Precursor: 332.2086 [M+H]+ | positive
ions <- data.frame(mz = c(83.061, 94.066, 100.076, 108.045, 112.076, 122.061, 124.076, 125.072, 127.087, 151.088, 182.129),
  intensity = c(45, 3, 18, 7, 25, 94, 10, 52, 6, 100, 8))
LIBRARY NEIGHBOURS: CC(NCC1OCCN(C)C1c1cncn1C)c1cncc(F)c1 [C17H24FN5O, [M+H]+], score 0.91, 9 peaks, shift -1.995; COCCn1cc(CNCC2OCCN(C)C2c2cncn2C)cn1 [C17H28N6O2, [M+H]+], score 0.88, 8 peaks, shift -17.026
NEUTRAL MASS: 331.2008
CANDIDATE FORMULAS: C17H25N5O2 (+1.5 ppm), C17H33NOS2 (+2.9 ppm), C15H30N3O3P (-3.5 ppm), C16H30ClN3O2 (-4.0 ppm), C12H25F4N5O (+5.4 ppm); 16 CHNOPSFCl formulas within 10 ppm
FORMULA: C17H25N5O2
PRECURSOR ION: C17H26N5O2+
FRAGMENTS: 151.088 C8H11N2O+, 125.072 C6H9N2O+, 122.061 C7H8NO+, 112.076 C6H10NO+, 83.061 C4H7N2+
RDBE: 8
SMILES: COc1ccc(CNCC2OCCN(C)C2c2cncn2C)cn1
INSTRUMENT: Bruker timsTOF Pro 2
COLLISION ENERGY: 40 eV
CCS: 171.6
